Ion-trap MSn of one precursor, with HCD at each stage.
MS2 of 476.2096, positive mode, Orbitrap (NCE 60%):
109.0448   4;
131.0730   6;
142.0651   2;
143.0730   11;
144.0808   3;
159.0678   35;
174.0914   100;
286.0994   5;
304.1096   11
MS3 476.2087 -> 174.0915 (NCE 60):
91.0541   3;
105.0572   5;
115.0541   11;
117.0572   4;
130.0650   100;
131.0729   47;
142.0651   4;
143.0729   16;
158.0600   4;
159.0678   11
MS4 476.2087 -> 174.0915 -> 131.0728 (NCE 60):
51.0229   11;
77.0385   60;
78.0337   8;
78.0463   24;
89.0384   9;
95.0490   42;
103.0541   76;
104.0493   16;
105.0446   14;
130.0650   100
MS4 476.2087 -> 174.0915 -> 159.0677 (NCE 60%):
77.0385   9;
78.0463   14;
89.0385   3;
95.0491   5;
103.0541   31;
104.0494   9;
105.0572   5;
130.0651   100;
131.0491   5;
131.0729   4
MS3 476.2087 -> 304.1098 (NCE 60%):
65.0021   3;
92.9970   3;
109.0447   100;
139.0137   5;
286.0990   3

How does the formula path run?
C26H27FN5O3+ -(C15H15FN4O2)-> C11H12NO+ -(C2H3O)-> C9H9N+
C26H27FN5O3+ -(C15H15FN4O2)-> C11H12NO+ -(CH3)-> C10H9NO+
{"adduct": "[M+H]+", "formula": "C26H26FN5O3", "smiles": "COc1ccc2[nH]cc(CCNC(=O)c3cc4n(n3)CCCN(Cc3ccc(F)cc3)C4=O)c2c1"}
